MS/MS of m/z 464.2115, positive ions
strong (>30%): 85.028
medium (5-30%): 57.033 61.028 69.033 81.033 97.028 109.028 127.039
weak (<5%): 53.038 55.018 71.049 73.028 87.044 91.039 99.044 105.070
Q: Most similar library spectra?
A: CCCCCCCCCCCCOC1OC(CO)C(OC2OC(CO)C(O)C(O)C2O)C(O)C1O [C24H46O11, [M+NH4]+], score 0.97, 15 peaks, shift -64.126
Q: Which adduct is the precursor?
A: [M+NH4]+
Q: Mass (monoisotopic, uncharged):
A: 446.1788
Q: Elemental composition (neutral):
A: C20H30O11
Q: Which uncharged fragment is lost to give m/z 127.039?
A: C14H27NO8
Q: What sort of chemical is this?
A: Organooxygen compounds / Carbohydrates and carbohydrate conjugates
Q: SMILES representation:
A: OCC1OC(OC2C(OCCc3ccccc3)OC(CO)C(O)C2O)C(O)C(O)C1O
Q: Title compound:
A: Phenethyl sophoroside
Q: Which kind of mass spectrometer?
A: Orbitrap ID-X
Q: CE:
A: 60% (normalized)
